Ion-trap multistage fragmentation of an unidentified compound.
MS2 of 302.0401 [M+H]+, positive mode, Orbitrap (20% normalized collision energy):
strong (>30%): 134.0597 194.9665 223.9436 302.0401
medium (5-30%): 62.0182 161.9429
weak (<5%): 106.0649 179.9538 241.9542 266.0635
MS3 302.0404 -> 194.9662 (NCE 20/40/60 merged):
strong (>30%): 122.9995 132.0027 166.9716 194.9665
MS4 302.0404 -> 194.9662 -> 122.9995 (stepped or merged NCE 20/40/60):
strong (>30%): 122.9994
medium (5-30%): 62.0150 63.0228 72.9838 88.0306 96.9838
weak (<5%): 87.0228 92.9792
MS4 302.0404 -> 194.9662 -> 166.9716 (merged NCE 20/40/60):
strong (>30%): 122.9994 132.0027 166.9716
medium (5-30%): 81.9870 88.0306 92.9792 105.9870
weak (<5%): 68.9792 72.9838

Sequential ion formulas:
C16H13ClNOS+ -(C7H9N)-> C9H4ClOS+ -(CO)-> C8H4ClS+
Formula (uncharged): C16H12ClNOS. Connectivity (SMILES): CN(C(=O)c1sc2ccccc2c1Cl)c1ccccc1. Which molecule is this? 3-chloro-N-methyl-N-phenyl-1-benzothiophene-2-carboxamide.
